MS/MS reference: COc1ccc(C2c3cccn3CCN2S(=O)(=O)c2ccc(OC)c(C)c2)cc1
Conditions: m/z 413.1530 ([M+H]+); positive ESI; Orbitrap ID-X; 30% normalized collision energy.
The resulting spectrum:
(121.0647 : 100)[C8H9O+] (149.0710 : 2) (185.0268 : 15)[C8H9O3S+] (186.0914 : 4)[C12H12NO+] (212.1071 : 4)[C14H14NO+] (227.1182 : 4)[C14H15N2O+] (305.0959 : 8)[C15H17N2O3S+] (413.1534 : 12)[C22H25N2O4S+]
